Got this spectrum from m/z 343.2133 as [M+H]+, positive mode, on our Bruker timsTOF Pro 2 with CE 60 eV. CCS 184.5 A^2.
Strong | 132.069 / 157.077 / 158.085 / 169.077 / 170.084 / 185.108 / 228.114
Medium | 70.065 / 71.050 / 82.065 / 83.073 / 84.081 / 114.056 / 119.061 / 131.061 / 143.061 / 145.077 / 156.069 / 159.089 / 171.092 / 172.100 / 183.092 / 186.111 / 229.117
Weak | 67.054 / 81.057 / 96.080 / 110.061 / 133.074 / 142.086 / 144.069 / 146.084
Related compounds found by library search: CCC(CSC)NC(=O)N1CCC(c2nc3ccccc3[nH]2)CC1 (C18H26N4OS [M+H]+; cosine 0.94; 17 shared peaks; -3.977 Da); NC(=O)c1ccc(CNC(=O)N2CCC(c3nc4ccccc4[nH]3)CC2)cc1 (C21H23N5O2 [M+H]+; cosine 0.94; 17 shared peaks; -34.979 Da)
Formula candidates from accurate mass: C19H26N4O2 (+1.3 ppm), C14H29F3N4S (-1.4 ppm), C11H31ClN8S (-6.0 ppm), C13H31ClN4O4 (+7.7 ppm), C15H22N10 (+9.2 ppm); 34 CHNOPSFCl formulas within 10 ppm
Which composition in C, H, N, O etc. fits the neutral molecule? C19H26N4O2
Precursor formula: C19H27N4O2+
Which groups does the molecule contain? methoxy; urea; benzene ring; piperidine; imidazole
SMILES: COC1CCN(C(=O)N2CCC(c3nc4ccccc4[nH]3)CC2)CC1
Identify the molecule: 2-[1-(4-methoxypiperidine-1-carbonyl)piperidin-4-yl]-1H-1,3-benzodiazole
